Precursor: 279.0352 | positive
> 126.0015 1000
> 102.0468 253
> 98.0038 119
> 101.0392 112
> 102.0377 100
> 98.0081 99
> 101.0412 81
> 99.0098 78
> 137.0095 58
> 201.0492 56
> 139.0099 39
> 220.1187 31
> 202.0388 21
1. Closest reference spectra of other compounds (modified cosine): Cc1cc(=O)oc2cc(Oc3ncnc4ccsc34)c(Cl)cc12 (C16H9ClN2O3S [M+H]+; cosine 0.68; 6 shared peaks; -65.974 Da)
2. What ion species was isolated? [M+H-CH3OH]+
3. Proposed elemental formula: C14H15ClN2O2S
4. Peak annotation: 201.0492 C11H9N2S+; 126.0015 C5H4NOS+; 102.0468 C8H6+; 101.0392 C8H5+
5. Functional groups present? amide, methoxy, benzene ring, thiazole, aryl chloride
6. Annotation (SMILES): COCC(NC(=O)c1scnc1C)c1ccc(Cl)cc1
7. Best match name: N-[1-(4-chlorophenyl)-2-methoxyethyl]-4-methyl-1,3-thiazole-5-carboxamide
8. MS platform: Bruker timsTOF Pro 2
9. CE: 40 eV
10. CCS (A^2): 162.5
